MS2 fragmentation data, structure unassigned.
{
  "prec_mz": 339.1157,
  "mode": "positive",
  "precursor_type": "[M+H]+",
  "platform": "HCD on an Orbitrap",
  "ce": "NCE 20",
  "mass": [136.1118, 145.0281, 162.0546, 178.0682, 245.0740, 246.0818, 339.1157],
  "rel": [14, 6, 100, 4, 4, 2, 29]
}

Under [M+H]+, neutral M equals 339.1157 - 1.0073 = 338.1084 Da.
Candidates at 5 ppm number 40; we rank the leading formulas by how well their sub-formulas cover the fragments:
C11H14N8O5 -0.9 ppm, 100%
C19H18N2O2S -1.4 ppm, 100%
C16H19FN2O3S -4.8 ppm, 100%
C9H16F2N8O2S -0.2 ppm, 95%
Coverage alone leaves C19H18N2O2S and C11H14N8O5 tied. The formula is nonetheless C19H18N2O2S (-1.4 ppm, RDBE 12).
With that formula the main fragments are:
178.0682 C10H12NS+, loss of C9H7NO2
162.0546 C9H8NO2+, loss of C10H11NS
145.0281 C9H5O2+, loss of C10H14N2S
136.1118 C9H14N+, loss of C10H5NO2S
Putative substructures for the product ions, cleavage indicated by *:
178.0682 *C(=S)Nc1c(C)cccc1CC
162.0546 *NC(=O)c1cc2ccccc2o1
145.0281 *C(=O)c1cc2ccccc2o1
136.1118 *Nc1c(C)cccc1CC
Annotated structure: N-(1-benzofuran-2-ylcarbonyl)-N'-(2-ethyl-6-methylphenyl)thiourea (C19H18N2O2S), CCc1cccc(C)c1NC(=S)NC(=O)c1cc2ccccc2o1
